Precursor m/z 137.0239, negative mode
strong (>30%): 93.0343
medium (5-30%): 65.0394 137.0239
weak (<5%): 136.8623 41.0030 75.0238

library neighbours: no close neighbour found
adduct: [M-H]-
formula: C7H6O3
fragments: 93.0343 C6H5O-, 65.0394 C5H5-
neutral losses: CO2 (carbon dioxide) to 93.0343
class: Benzoic acids and derivatives
np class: Shikimates and Phenylpropanoids > Phenolic acids (C6-C1)
smiles: O=C(O)c1ccc(O)cc1
name: 4-HYDROXYBENZOIC ACID
reported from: Lithospermum erythrorhizon, Olea europaea, Oryza sativa, Vitis vinifera and 246 more
instrument: Orbitrap ID-X, MSn scans merged into one pseudo-MS2
collision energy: merged NCE 20/30/40/60
